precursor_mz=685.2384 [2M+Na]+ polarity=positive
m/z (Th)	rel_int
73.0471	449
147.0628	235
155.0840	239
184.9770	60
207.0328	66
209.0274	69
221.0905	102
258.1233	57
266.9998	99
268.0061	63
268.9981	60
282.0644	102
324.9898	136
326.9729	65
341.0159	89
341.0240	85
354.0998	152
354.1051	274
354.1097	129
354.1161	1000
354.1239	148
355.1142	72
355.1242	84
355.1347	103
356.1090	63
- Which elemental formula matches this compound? C18H21NO3S
- Annotation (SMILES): CN(CCc1cccc2ccccc12)C(=O)C1CCS(=O)(=O)C1
- Instrument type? Bruker timsTOF Pro 2
- CE: 60 eV
- CCS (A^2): 241.8
